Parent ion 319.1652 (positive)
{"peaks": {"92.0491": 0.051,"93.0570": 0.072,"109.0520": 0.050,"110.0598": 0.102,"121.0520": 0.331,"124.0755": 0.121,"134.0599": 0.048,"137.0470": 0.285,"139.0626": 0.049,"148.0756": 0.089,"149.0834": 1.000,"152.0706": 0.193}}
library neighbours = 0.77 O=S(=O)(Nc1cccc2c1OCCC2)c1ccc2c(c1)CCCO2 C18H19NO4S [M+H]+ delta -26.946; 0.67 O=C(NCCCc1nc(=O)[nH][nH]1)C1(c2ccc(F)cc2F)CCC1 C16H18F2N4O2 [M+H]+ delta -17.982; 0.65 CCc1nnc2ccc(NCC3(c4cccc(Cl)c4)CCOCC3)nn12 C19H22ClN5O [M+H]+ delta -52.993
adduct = [M+H]+
formula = C17H22N2O4
precursor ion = C17H23N2O4+
fragments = 149.0834 C9H11NO+; 137.0470 C7H7NO2+; 121.0520 C7H7NO+
class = Aminophenyl ethers
smiles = c1c(N)ccc(OCCCOc2ccc(N)cc2OC)c1OC
name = 4-[3-(4-amino-2-methoxyphenoxy)propoxy]-3-methoxyaniline
instrument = Orbitrap ID-X
collision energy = NCE 60
